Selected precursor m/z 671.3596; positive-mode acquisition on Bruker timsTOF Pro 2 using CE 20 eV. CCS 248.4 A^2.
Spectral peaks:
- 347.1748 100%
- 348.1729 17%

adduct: [2M+Na]+
formula: C20H24N2O2
